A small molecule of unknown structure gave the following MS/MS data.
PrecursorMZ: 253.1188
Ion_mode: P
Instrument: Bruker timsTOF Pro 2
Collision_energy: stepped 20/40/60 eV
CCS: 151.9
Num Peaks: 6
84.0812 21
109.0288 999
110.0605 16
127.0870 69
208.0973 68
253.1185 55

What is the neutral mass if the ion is [M+H]+? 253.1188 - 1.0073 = 252.1115 Da.
We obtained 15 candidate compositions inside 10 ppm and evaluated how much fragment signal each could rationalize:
C12H16N2O4 +2.0 ppm, 100%
C9H17FN2O5 -2.5 ppm, 8%
C10H18F2N2OS +2.9 ppm, 15%
C7H17ClN6O2 +5.4 ppm, 13%
C10H13FN6O -7.8 ppm, 9%
Evidence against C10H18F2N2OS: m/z 109.0288 is matched only by C6H5O2+ from C12H16N2O4.
On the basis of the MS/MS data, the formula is C12H16N2O4 (+2.0 ppm; 6 rings and double bonds).
The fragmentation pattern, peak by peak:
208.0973 C11H14NO3+, loss of formamide (or NH3 + CO) (CH3NO)
127.0870 C6H11N2O+, loss of C6H6O3
109.0288 C6H5O2+, loss of C6H12N2O2
Our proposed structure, c1(C(=O)N2CCCC(O)(C(N)=O)C2)ccoc1C, matches the formula C12H16N2O4.
